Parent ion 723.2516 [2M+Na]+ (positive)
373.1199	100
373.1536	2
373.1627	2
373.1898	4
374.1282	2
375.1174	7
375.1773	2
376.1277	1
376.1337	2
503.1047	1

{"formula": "C17H20ClFN4O", "instrument": "Bruker timsTOF Pro 2", "collision_energy": "20 eV", "ccs": "247.8"}
